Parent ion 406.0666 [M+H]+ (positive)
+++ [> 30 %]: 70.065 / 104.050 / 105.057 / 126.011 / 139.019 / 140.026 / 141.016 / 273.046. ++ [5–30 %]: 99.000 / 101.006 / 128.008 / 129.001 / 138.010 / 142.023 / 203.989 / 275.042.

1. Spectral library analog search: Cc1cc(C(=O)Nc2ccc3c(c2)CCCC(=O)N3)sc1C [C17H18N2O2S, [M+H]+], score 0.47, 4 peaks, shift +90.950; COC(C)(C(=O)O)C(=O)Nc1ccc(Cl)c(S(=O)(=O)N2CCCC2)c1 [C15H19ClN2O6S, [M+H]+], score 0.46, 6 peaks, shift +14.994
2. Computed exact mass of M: 405.0584
3. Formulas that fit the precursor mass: C10H21Cl2F3N3O4P (-1.4 ppm), C15H20ClN3O4S2 (+2.3 ppm), C15H17FNO9P (-7.8 ppm), C21H9F2N3O4 (+7.9 ppm); 220 CHNOPSFCl formulas within 10 ppm
4. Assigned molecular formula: C15H20ClN3O4S2
5. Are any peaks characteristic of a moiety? 70.065 = pyrrolinium (proline/pyrrolidine immonium)
6. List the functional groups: amide; sulfonamide; thioether; benzene ring; pyrrolidine; aryl chloride
7. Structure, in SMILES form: NC(=O)CSCCC(=O)Nc1ccc(Cl)c(S(=O)(=O)N2CCCC2)c1
8. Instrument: Bruker timsTOF Pro 2
9. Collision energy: 60 eV
10. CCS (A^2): 182.3
